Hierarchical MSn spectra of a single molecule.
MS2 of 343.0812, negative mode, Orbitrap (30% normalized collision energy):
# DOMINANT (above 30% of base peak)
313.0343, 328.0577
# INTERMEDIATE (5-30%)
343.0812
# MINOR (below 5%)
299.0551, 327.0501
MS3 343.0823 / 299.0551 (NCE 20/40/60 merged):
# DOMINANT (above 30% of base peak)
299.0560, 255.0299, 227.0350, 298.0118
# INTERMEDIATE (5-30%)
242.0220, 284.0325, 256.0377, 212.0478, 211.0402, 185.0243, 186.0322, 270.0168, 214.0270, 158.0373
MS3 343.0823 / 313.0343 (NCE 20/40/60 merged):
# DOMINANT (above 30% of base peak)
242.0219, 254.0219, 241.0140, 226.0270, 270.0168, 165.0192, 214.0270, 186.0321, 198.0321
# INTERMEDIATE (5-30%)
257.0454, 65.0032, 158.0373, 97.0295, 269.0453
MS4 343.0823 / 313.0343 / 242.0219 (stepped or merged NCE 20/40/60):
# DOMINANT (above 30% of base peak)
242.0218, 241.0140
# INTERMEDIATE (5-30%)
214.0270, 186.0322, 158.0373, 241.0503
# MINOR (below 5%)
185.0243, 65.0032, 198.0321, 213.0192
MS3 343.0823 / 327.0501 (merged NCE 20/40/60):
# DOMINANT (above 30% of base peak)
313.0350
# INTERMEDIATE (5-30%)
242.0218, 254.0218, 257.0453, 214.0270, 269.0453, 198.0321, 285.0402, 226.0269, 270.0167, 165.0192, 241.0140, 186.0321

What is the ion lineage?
C18H15O7-, minus C2H4O gives C16H11O6-
C18H15O7-, minus C2H6 gives C16H9O7-
C18H15O7-, minus CH4 gives C17H11O7-
ADDUCT	[M-H]-
FORMULA	C18H16O7
CLASS	Phenylpropanoids and polyketides / Flavonoids
SMILES	COc1cc(O)c2c(=O)c(OC)c(-c3ccc(OC)c(O)c3)oc2c1
NAME	Ayanin
